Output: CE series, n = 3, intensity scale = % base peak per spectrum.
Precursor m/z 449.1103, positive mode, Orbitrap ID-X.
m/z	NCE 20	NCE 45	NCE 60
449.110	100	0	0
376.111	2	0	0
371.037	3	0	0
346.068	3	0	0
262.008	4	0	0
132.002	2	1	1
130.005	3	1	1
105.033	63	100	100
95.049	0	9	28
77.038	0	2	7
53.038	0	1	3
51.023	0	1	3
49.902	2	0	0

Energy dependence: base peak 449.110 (C23H21N4O2S2+) at low CE -> 105.033 (C7H5O+) at high CE.
Q: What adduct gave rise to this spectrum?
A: [M+H]+
Q: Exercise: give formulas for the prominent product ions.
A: 105.033 C7H5O+, 95.049 C6H7O+
Q: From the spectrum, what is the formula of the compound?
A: C23H20N4O2S2
Q: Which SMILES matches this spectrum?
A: COc1ccc(-c2c(C)sc(=NC(=O)c3ccccc3)n2-c2cnc(SC)nc2)cc1
